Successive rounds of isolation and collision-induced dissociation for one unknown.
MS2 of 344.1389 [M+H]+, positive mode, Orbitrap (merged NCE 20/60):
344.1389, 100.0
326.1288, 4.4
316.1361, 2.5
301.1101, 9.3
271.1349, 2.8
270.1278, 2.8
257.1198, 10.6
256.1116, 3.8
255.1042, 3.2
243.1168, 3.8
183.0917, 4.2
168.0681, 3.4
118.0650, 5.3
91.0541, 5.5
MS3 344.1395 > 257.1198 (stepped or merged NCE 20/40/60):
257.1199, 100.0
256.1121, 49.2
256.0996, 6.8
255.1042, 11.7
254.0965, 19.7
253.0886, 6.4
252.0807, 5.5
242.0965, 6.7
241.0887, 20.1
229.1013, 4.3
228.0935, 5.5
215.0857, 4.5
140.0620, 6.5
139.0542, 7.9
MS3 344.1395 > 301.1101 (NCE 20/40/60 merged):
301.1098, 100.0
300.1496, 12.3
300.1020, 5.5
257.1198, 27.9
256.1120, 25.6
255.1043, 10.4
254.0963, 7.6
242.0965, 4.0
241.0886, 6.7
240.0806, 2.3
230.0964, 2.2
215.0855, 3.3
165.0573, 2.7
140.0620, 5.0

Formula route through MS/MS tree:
C21H18N3O2+ -(CH3N2)-> C20H15NO2+
{"formula": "C21H17N3O2", "smiles": "Cc1ccc(-c2cc(C(=O)O)c3c(-c4ccc(C)cc4)[nH]nc3n2)cc1"}
